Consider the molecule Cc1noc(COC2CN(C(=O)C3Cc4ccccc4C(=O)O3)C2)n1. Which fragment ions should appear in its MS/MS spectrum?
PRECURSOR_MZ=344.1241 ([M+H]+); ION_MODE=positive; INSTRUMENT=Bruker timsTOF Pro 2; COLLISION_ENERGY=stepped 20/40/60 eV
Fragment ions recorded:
69.0461 = 3% <C3H5N2+>
83.0605 = 3% <C4H7N2+>
91.0546 = 48% <C7H7+>
95.0609 = 10% <C5H7N2+>
97.0403 = 13% <C4H5N2O+>
103.0541 = 4% <C8H7+>
115.0541 = 2% <C9H7+>
119.0497 = 100% <C8H7O+>
128.0514 = 3% <C9H6N+>
131.0499 = 16% <C9H7O+>
133.0296 = 7% <C8H5O2+>
141.0659 = 3% <C6H9N2O2+>
147.0442 = 38% <C9H7O2+>
153.0655 = 8% <C7H9N2O2+>
175.0406 = 3% <C10H7O3+>
204.0661 = 2% <C11H10NO3+>
230.0800 = 2% <C13H12NO3+>
288.1349 = 3% <C15H18N3O3+>
316.1276 = 3% <C16H18N3O4+>
344.1240 = 98% <C17H18N3O5+>
